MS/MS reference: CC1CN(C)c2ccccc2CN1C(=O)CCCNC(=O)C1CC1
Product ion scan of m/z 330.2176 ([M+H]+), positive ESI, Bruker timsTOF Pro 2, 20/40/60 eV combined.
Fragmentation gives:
69.0336	237 C4H5O+
85.0761	130 C4H9N2+
134.0967	160 C9H12N+
144.0813	125 C10H10N+
145.0889	229 C10H11N+
154.0868	173 C8H12NO2+
160.1125	607 C11H14N+
177.1391	585 C11H17N2+
211.1446	269 C11H19N2O2+
244.1813	111 C15H22N3+
245.1672	159 C15H21N2O+
330.2181	999 C19H28N3O2+
Collision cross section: 179.5
